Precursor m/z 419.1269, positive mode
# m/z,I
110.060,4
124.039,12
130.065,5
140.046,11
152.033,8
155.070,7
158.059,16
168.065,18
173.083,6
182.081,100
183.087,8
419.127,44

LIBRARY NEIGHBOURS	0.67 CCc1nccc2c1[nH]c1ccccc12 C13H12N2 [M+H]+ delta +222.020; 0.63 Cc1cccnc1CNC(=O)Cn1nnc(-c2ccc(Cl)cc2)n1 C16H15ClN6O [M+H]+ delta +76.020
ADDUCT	[M+H]+
NEUTRAL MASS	418.1199
FORMULA	C20H22N2O6S
FRAGMENTS	182.081 C9H12NO3+; 173.083 C11H11NO+; 168.065 C8H10NO3+; 158.059 C10H8NO+; 155.070 C8H11O3+
NAME	4-(3,5-DIMETHYL-1,2-OXAZOL-4-YL)-N-(3,4,5-TRIMETHOXYPHENYL)BENZENE-1-SULFONAMIDE
SMILES	COc1cc(NS(=O)(=O)c2ccc(-c3c(C)noc3C)cc2)cc(OC)c1OC
INSTRUMENT	Orbitrap ID-X
COLLISION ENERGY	stepped or merged NCE 20/30/60
